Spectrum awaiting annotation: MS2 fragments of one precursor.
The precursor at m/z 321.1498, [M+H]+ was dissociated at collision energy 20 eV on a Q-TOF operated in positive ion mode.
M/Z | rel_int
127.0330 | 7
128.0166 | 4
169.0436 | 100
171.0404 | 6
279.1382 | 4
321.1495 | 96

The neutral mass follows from [M+H]+ as 321.1498 - 1.0073 = 320.1425 Da.
Accurate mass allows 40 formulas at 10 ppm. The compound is C14H20N6OS (+1.9 ppm, 8 rings plus double bonds).
Interpretation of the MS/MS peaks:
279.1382 C12H19N6S+, loss of ketene (C2H2O)
169.0436 C7H9N2OS+, loss of C7H12N4
127.0330 C5H7N2S+, loss of C9H14N4O
Structural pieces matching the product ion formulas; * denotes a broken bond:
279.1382 *N(C)c1nc(CNC2CCc3nc(C)nn3C2)cs1
169.0436 *Cc1csc(N(C)C(C)=O)n1
127.0330 *Cc1csc(N(*)C)n1
The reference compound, CC(=O)N(C)c1nc(CNC2CCc3nc(C)nn3C2)cs1, has the formula C14H20N6OS.
